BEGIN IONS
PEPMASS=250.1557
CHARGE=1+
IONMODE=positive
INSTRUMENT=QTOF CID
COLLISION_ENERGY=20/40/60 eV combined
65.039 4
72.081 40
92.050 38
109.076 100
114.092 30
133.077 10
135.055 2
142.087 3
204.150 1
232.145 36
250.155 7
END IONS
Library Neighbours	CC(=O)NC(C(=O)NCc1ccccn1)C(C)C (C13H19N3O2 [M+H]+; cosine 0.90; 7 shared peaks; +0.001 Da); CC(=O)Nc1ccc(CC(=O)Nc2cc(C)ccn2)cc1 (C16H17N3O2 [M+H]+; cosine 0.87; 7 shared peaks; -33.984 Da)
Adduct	[M+H]+
Formula	C13H19N3O2
Fragments	232.145 C13H18N3O+; 142.087 C7H12NO2+; 133.077 C8H9N2+; 114.092 C6H12NO+; 109.076 C6H9N2+; 92.050 C6H6N+; 72.081 C4H10N+; 65.039 C5H5+
Diagnostic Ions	72.081 = valine immonium
Smiles	CC(=O)NC(C(=O)Nc1cccc(C)n1)C(C)C
